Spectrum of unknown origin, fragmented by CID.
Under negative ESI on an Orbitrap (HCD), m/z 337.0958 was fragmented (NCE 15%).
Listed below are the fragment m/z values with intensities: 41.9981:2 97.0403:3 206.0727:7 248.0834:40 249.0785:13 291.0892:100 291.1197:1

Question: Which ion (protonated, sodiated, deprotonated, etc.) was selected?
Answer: [M+HCOO]-
Question: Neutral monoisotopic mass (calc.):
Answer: 292.0972
Question: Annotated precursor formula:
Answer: C14H14FN4O5-
Question: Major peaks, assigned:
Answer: 291.0892 C13H12FN4O3-; 248.0834 C12H11FN3O2-
Question: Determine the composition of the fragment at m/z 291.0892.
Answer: C13H12FN4O3-
Question: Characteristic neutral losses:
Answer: CH2O2 (formic acid from the adduct) to 291.0892
Question: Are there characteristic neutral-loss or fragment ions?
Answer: 41.9981 = cyanate
Question: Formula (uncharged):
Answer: C13H13FN4O3
Question: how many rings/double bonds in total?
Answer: 9
Question: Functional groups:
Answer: amide; aniline nitrogen; benzene ring; aryl fluoride
Question: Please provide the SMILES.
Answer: Cc1cc(NC(=O)CNc2ccc(F)c(C(N)=O)c2)no1
Question: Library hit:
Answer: 2-fluoro-5-({[(5-methyl-1,2-oxazol-3-yl)carbamoyl]methyl}amino)benzamide
